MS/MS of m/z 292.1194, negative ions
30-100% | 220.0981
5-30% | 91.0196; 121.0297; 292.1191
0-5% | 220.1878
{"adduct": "[M-H]-", "candidate_formulas": "C15H19NO5 (+1.2 ppm), C8H17ClFN9 (-4.3 ppm), C13H24FNOS2 (-5.7 ppm), C19H19NS (+9.7 ppm); 22 CHNOPSFCl formulas within 10 ppm", "formula": "C15H19NO5", "fragments": "220.0981 C12H14NO3-, 121.0297 C7H5O2-, 91.0196 C6H3O-", "smiles": "C(C)(C)CN(CCC(=O)O)C(=O)c1cccc2c1OCO2", "instrument": "Bruker timsTOF Pro 2", "collision_energy": "20 eV", "ccs": "171.0"}
